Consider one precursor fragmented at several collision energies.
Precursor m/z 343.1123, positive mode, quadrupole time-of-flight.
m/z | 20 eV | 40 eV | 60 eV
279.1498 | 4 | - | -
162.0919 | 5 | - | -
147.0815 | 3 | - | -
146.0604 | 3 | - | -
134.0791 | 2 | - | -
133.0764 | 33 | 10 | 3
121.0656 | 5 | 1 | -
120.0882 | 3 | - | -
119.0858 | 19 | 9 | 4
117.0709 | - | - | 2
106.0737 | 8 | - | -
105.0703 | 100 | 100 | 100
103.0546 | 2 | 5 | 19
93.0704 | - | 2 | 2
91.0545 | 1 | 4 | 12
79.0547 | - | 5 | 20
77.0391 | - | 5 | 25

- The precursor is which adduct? [M+H]+
- Note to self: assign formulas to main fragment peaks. 133.0764 C8H9N2+; 105.0703 C8H9+; 103.0546 C8H7+; 91.0545 C7H7+; 79.0547 C6H7+; 77.0391 C6H5+
- Which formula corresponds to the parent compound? C18H18N2O3S
- Structure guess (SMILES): c1cc(C)cc(CS(=O)(=O)Cc2nc(-c3cccc(C)c3)no2)c1
